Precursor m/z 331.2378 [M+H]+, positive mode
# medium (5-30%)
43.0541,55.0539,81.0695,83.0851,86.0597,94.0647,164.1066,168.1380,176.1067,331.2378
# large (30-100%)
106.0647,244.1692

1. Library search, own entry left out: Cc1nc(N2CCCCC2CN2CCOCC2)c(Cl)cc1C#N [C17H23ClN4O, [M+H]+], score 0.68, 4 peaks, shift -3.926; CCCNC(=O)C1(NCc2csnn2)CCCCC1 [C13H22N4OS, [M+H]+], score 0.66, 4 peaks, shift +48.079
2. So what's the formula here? C20H30N2O2
3. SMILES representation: CC(C)NC(=O)C1(c2ccc(NC(=O)C(C)C)cc2)CCCCC1
4. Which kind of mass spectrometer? Orbitrap ID-X
5. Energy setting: stepped or merged NCE 20/30/60
